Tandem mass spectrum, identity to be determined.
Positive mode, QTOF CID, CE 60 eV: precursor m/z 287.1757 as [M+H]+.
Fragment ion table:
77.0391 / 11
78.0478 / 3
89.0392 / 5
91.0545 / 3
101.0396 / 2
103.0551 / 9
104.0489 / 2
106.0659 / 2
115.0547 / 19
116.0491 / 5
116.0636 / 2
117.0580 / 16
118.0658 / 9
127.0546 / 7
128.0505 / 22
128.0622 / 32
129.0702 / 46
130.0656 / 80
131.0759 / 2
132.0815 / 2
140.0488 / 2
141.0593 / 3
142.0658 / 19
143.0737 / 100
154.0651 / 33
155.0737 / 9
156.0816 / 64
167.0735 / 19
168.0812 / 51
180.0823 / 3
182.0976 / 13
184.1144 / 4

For [M+H]+ the neutral molecule weighs 287.1757 - 1.0073 = 286.1684.
Within 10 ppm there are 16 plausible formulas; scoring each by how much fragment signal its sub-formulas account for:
C8H24FN6O2P +0.6 ppm, 65%
C17H22N2O2 +1.0 ppm, 98%
C7H20F2N8O2 +2.4 ppm, 45%
C10H19FN8O +6.4 ppm, 66%
C11H24F2N2O4 -7.0 ppm, 13%
Looks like C17H22N2O2 is the answer: fragments fit, +1.0 ppm, RDBE 8.
With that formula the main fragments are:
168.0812 C12H10N+, loss of C5H13NO2
156.0816 C11H10N+, loss of C6H13NO2
154.0651 C11H8N+, loss of C6H15NO2
143.0737 C10H9N+, loss of C7H14NO2
130.0656 C9H8N+, loss of C8H15NO2
129.0702 C10H9+, loss of C7H14N2O2
128.0622 C10H8+, loss of C7H15N2O2
128.0505 C9H6N+, loss of C8H17NO2
115.0547 C9H7+, loss of C8H16N2O2
Fragmentation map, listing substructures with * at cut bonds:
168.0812 *CCCC(*)c1cc2ccccc2[nH]1
156.0816 *CCC(*)c1cc2ccccc2[nH]1
154.0651 *CCC(*)c1cc2ccccc2[nH]1
143.0737 *CC(*)c1cc2ccccc2[nH]1
Assigned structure O=C(O)CCCN1CCCCC1c1cc2ccccc2[nH]1; molecular formula C17H22N2O2.
